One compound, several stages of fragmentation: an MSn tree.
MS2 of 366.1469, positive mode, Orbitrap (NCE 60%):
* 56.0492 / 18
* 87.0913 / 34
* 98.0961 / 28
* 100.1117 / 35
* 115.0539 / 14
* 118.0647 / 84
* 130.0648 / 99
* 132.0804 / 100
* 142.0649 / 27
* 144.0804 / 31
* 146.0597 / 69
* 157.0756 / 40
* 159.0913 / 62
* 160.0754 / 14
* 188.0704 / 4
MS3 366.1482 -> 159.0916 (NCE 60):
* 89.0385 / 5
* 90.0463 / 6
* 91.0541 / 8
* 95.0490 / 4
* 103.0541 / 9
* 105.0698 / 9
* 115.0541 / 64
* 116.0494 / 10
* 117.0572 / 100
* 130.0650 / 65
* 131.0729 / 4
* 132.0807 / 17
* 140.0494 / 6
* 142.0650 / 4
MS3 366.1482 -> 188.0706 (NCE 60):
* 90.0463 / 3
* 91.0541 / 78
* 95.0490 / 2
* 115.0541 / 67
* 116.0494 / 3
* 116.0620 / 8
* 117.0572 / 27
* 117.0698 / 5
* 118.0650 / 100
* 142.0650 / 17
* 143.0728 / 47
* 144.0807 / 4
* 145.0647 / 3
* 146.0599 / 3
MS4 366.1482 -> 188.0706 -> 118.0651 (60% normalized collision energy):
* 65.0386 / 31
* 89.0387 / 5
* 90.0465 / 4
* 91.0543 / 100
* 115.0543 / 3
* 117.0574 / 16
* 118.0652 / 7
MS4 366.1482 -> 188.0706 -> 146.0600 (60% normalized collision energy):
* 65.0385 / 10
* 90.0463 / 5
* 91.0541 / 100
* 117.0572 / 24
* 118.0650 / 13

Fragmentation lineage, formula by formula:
C17H24N3O4S+ -(C7H13NO4S)-> C10H11N2+
C17H24N3O4S+ -(C6H14N2O2S)-> C11H10NO2+ -(C3H2O2)-> C8H8N+
C17H24N3O4S+ -(C6H14N2O2S)-> C11H10NO2+ -(C2H2O)-> C9H8NO+
adduct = [M+H]+
formula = C17H23N3O4S
smiles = CC1CCN(S(=O)(=O)NC(Cc2c[nH]c3ccccc23)C(=O)O)CC1
